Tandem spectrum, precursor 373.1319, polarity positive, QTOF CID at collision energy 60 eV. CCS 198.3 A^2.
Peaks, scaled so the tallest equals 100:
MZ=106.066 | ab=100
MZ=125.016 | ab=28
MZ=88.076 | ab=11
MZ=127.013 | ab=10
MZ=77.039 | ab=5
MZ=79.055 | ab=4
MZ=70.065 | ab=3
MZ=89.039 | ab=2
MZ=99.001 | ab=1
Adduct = [M+H]+
Neutral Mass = 372.1241
Precursor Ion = C20H22ClN2O3+
Fragments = 125.016 C7H6Cl+, 106.066 C7H8N+, 88.076 C4H10NO+, 79.055 C6H7+, 77.039 C6H5+
Diagnostic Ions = 125.016 = chlorobenzyl, 77.039 = phenyl
Formula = C20H21ClN2O3
Rdbe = 11
Groups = amide, benzene ring, morpholine, aryl chloride
Smiles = O=C(Cc1ccccc1Cl)Nc1ccc(CC(=O)N2CCOCC2)cc1
